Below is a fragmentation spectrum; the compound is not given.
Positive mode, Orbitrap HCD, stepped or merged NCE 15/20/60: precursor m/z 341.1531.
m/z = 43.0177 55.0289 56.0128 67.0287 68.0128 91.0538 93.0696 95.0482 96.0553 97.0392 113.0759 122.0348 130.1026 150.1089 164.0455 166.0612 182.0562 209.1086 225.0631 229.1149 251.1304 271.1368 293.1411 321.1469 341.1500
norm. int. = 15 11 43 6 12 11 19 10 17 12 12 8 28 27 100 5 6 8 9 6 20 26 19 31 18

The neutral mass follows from [M+H]+ as 341.1531 - 1.0073 = 340.1458 Da.
Mass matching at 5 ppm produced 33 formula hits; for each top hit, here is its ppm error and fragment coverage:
C14H18F2N6O2 -0.3 ppm, 97%
C15H22FN4O2P -1.8 ppm, 91%
C16H22ClFN4O -2.3 ppm, 91%
Note: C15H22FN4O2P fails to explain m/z 150.1089, but C14H18F2N6O2 accounts for it as C7H14F2N+.
In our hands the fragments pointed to C14H18F2N6O2: -0.3 ppm, RDBE 8.
With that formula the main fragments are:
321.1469 C14H18FN6O2+, loss of hydrogen fluoride (FH)
150.1089 C7H14F2N+, loss of C7H5N5O2
130.1026 C7H13FN+, loss of C7H6FN5O2
113.0759 C7H10F+, loss of C7H9FN6O2
97.0392 C4H5N2O+, loss of C10H14F2N4O
93.0696 C7H9+, loss of C7H10F2N6O2
68.0128 C3H2NO+, loss of C11H17F2N5O
56.0128 C2H2NO+, loss of C12H17F2N5O
43.0177 C2H3O+, loss of C12H16F2N6O
Possible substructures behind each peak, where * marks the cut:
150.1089 *NCC1CCC(F)(F)CC1
97.0392 *Cc1noc(C)n1
56.0128 *CNC(*)=O
The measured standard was N-[(4,4-difluorocyclohexyl)methyl]-1-[(5-methyl-1,2,4-oxadiazol-3-yl)methyl]-1H-1,2,3-triazole-4-carboxamide (C14H18F2N6O2), SMILES Cc1nc(Cn2cc(C(=O)NCC3CCC(F)(F)CC3)nn2)no1.
